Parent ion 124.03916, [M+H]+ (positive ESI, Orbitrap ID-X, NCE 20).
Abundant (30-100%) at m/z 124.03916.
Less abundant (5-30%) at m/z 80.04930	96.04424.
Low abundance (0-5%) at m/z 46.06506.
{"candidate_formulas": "C6H5NO2 (-1.2 ppm)", "formula": "C6H5NO2", "np_class": "Alkaloids; Nicotinic acid alkaloids", "smiles": "n1ccc(C(=O)O)cc1", "name": "Isonicotinic acid"}
